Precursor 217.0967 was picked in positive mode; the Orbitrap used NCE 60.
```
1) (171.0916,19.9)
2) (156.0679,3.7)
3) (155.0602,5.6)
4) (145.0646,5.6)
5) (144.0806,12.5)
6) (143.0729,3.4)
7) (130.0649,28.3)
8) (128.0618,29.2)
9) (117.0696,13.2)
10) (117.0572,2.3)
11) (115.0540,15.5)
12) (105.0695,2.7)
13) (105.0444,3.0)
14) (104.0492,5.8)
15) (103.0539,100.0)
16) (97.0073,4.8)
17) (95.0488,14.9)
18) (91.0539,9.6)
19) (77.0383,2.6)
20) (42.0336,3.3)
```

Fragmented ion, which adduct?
[M+H]+
What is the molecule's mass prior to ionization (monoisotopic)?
216.0899
Formula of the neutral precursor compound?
C12H12N2O2
Determine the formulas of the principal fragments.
171.0916 C11H11N2+, 156.0679 C10H8N2+, 155.0602 C10H7N2+
How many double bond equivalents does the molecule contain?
8
In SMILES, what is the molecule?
c1ccc(-c2cn(CC(=O)O)nc2C)cc1
